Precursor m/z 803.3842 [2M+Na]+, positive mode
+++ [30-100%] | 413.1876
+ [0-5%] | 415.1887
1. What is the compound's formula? C21H30N2O3S
2. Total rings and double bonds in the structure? 8
3. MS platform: Bruker timsTOF Pro 2
4. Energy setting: 40 eV
5. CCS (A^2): 283.8
